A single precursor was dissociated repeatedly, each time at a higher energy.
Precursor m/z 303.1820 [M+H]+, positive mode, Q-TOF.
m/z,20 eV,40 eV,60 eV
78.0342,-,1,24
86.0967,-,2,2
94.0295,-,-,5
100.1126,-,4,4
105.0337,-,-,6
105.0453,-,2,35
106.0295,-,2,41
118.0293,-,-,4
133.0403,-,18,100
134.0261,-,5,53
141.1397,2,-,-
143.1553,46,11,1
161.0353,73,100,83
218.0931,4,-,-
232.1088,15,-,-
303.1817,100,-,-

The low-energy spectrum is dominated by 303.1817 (C16H23N4O2+), the high-energy spectrum by 133.0403 (C7H5N2O+).
Which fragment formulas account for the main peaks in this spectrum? 232.1088 C12H14N3O2+; 161.0353 C8H5N2O2+; 143.1553 C8H19N2+; 133.0403 C7H5N2O+; 105.0453 C6H5N2+; 78.0342 C5H4N+. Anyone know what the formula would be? C16H22N4O2. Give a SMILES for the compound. CCC1CN(C)CCCN1C(=O)c1cc(-c2ccoc2)n[nH]1. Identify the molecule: 2-ethyl-1-[3-(furan-3-yl)-1H-pyrazole-5-carbonyl]-4-methyl-1,4-diazepane.
